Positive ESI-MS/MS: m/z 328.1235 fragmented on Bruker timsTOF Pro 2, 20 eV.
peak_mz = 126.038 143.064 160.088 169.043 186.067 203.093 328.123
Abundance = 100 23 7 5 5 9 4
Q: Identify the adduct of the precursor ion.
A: [M+H]+
Q: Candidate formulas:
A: C8H19ClFN9S (+1.7 ppm), C16H17N5OS (+2.6 ppm), C10H22ClN5O3S (+9.3 ppm); 51 CHNOPSFCl formulas within 10 ppm
Q: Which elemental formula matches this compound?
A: C16H17N5OS
Q: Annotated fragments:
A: 203.093 C10H11N4O+, 186.067 C10H8N3O+, 169.043 C7H9N2OS+, 160.088 C9H10N3+, 143.064 C6H11N2S+, 126.038 C6H8NS+
Q: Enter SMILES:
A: Cc1nc(C(C)NC(=O)Nc2cnn(-c3ccccc3)c2)cs1
